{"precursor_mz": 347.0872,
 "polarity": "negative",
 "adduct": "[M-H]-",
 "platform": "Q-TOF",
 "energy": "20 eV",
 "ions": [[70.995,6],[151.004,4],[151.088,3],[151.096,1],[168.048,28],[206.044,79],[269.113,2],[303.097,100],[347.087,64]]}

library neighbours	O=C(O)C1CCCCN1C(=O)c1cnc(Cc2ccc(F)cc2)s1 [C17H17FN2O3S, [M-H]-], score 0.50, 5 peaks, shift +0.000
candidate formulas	C17H17FN2O3S (+0.2 ppm), C18H10F2N6 (+2.8 ppm), C17H14F2N2O4 (+6.6 ppm), C14H21O8P (-8.4 ppm); 107 CHNOPSFCl formulas within 10 ppm
formula	C17H17FN2O3S
rdbe	10
smiles	Cc1nc(Cc2ccc(F)cc2)sc1C(=O)N1CCCC1C(=O)O
